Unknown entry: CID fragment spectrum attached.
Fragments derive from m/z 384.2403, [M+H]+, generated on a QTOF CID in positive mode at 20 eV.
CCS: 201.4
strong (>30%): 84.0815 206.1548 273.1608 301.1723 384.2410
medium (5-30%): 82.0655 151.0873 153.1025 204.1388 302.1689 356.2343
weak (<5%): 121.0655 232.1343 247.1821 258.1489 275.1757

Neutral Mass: 383.2321
Precursor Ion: C21H30N5O2+
Fragments: 206.1548 C13H20NO+, 204.1388 C13H18NO+, 84.0815 C5H10N+
Diagnostic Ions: 84.0815 = tetrahydropyridinium (piperidine type)
Formula: C21H29N5O2
Rdbe: 10
Groups: amide; methoxy; secondary amine; benzene ring; piperidine
Smiles: COc1ccccc1CC1CCN(C(=O)c2cn(C3CCNCC3)nn2)CC1
